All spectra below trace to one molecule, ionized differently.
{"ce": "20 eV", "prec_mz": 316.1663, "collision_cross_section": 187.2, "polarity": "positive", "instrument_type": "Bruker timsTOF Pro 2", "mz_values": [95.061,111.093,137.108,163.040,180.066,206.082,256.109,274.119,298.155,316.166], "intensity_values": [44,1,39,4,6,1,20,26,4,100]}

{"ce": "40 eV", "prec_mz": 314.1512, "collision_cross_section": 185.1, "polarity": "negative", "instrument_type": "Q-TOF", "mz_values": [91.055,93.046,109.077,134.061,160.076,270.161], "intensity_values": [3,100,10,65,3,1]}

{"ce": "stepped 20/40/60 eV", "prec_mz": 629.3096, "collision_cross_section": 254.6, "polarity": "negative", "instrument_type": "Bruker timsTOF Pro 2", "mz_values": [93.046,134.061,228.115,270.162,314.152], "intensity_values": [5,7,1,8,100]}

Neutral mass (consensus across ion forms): 315.1590 from 316.1663 as [M+H]+, 315.1585 from 314.1512 as [M-H]-, 315.1584 from 629.3096 as [2M-H]-
Deduce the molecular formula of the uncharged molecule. C17H21N3O3. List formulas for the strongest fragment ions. from the [2M-H]- precursor, 314.152 C17H20N3O3-, 270.162 C16H20N3O-, 134.061 C8H8NO-, 93.046 C5H5N2-. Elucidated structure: OC(=O)c1cc(C)cc(C(=O)NC(C)c2cnn(C(C)C)c2)c1. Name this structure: 3-methyl-5-({1-[1-(propan-2-yl)-1H-pyrazol-4-yl]ethyl}carbamoyl)benzoic acid.
